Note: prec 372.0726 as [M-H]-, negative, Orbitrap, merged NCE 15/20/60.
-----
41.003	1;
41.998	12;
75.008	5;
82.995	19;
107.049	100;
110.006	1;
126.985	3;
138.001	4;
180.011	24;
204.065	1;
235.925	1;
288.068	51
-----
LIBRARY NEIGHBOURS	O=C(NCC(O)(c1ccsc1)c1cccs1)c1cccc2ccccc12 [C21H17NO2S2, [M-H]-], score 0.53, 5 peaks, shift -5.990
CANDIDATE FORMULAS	C19H19NO3S2 (-2.0 ppm), C11H12FN7O7 (+4.4 ppm), C22H13ClFN3 (+4.5 ppm); 70 CHNOPSFCl formulas within 5 ppm
FORMULA	C19H19NO3S2
DIAGNOSTIC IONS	41.998 = cyanate
SMILES	Cc1ccccc1OCC(=O)NCC(O)(c1cccs1)c1cccs1
